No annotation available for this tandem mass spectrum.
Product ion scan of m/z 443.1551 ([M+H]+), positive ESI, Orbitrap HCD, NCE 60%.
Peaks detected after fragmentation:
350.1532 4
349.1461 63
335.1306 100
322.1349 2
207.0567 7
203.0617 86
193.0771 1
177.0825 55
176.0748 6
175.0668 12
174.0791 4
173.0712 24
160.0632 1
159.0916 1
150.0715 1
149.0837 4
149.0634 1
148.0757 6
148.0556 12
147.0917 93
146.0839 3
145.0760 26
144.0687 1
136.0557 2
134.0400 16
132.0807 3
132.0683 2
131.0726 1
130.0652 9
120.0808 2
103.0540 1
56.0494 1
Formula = C22H23FN4O3S
Smiles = CCS(=O)(=O)N1CCCc2cc(NC(=O)c3cc(-c4ccc(F)cc4)nn3C)ccc21
